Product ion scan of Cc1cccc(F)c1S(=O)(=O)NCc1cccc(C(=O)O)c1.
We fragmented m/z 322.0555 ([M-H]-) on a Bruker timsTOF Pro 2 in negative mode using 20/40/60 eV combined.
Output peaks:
322.0568 100 C15H13FNO4S-
188.0190 44 C7H7FNO2S-
168.0125 24 C7H6NO2S-
120.0453 17 C7H6NO-
155.0173 16 C7H7O2S-
258.0607 14
77.9658 12 NO2S-
278.0666 8 C14H13FNO2S-
91.0556 5 C7H7-
302.0506 4 C15H12NO4S-
194.0979 4
102.0350 4 C7H4N-
146.0244 4
124.0566 3
109.0463 3 C7H6F-
238.0872 2
